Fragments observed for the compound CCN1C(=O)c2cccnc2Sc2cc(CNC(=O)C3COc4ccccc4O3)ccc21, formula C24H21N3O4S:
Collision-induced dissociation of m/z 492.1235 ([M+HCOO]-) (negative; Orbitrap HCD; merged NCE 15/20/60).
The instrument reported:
446.118 36
416.108 5
135.044 3
121.029 4
109.029 100
93.034 3
44.998 6
